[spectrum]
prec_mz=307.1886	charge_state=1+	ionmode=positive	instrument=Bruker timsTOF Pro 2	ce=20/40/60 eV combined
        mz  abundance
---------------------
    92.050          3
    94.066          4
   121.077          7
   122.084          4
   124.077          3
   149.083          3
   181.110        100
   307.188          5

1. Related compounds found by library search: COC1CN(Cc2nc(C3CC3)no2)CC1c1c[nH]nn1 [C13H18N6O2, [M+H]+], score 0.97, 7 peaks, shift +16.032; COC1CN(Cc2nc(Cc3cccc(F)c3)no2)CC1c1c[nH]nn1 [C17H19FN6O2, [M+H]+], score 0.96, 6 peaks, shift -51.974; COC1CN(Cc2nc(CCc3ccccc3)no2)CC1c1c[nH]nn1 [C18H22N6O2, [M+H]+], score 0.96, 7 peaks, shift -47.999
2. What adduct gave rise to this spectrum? [M+H]+
3. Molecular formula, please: C14H22N6O2
4. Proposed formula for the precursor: C14H23N6O2+
5. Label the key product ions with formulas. 181.110 C8H13N4O+; 122.084 C7H10N2+; 121.077 C7H9N2+
6. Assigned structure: COC1CN(Cc2nc(C(C)(C)C)no2)CC1c1c[nH]nn1
